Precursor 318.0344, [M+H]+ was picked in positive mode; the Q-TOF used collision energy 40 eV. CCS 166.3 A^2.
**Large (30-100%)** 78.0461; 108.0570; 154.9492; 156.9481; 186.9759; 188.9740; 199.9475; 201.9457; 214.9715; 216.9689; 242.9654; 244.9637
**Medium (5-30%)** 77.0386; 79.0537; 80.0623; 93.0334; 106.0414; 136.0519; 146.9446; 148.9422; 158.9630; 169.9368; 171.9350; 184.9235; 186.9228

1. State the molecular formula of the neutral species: C12H16BrNO4
2. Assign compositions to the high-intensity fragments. 242.9654 C9H8BrO3+; 214.9715 C8H8BrO2+; 199.9475 C7H5BrO2+; 154.9492 C6H4Br+; 108.0570 C7H8O+
3. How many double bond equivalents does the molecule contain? 5
4. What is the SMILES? COc1cc(C(=O)NCCCO)cc(OC)c1Br
